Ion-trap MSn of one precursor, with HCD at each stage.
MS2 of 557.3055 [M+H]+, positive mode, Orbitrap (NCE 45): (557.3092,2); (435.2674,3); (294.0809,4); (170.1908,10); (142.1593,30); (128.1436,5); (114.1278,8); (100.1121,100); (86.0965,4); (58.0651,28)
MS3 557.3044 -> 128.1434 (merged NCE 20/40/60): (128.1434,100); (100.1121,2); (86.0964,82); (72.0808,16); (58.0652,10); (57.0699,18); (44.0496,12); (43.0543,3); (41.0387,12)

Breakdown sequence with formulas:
C31H45N2O5S+ -(C23H27NO5S)-> C8H18N+
Anyone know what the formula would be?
C31H44N2O5S
What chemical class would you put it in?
Organic oxygen compounds > Organooxygen compounds > Carbonyl compounds
What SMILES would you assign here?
CCCCc1oc2ccc(NS(C)(=O)=O)cc2c1C(=O)c1ccc(OCCCN(CCCC)CCCC)cc1
Which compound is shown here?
Dronedarone
